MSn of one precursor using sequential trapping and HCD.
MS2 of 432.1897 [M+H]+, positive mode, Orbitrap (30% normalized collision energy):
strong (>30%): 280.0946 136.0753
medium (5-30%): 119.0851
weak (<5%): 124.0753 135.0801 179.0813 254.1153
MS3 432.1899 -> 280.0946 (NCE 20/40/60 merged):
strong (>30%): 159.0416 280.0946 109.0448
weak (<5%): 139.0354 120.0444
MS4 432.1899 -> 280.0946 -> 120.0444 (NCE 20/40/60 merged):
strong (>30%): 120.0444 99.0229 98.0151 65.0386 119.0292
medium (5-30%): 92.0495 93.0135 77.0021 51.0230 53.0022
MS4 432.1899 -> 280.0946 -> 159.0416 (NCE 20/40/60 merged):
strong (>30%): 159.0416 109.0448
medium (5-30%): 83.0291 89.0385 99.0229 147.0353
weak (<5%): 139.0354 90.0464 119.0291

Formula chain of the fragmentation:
C23H25F3N3O2+ -(C8H12N2O)-> C15H13F3NO+ -(C8H7F3)-> C7H6NO+
C23H25F3N3O2+ -(C8H12N2O)-> C15H13F3NO+ -(C7H7NO)-> C8H6F3+
FORMULA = C23H24F3N3O2
SMILES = Cc1cc(C)c(CNC(=O)c2c(C)cn(Cc3ccc(C(F)(F)F)cc3)c2C)c(=O)[nH]1
NAME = DM-01
